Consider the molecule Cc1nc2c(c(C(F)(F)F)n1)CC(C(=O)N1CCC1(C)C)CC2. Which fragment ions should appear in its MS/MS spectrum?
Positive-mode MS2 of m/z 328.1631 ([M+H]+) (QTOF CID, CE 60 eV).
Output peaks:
215.0795 100 C10H10F3N2+
213.0638 55 C10H8F3N2+
200.0559 46 C9H7F3N2+
154.0467 38 C8H6F2N+
195.0731 35 C10H9F2N2+
127.0359 32
174.0528 30 C8H7F3N+
134.0407 26
104.0498 20 C7H6N+
145.0764 20 C9H9N2+
118.0654 17 C8H8N+
146.0837 17 C9H10N2+
143.0611 15
77.0386 14
163.0669 13 C9H8FN2+
175.0607 9
Collision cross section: 173.1
